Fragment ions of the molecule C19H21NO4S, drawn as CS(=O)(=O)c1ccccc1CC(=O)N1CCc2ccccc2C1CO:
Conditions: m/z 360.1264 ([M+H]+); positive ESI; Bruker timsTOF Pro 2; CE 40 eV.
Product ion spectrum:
169.032 [1.00] = C8H9O2S+; 164.107 [0.06] = C10H14NO+; 146.097 [0.14] = C10H12N+; 129.070 [0.06] = C10H9+; 119.086 [0.04] = C9H11+; 107.049 [0.05]
